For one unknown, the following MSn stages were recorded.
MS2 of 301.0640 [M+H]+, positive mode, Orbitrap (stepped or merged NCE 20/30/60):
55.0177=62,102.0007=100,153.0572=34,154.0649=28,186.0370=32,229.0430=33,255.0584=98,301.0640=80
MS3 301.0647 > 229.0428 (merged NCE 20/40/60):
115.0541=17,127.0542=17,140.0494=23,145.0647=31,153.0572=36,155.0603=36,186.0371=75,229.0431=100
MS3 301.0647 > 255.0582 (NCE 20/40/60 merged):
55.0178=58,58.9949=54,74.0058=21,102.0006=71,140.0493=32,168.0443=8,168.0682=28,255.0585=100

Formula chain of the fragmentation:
C15H13N2O3S+ -(C3H4O2)-> C12H9N2OS+
C15H13N2O3S+ -(CH2O2)-> C14H11N2OS+
{"formula": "C15H12N2O3S", "smiles": "O=C(O)CCSc1nnc(-c2ccc3ccccc3c2)o1"}
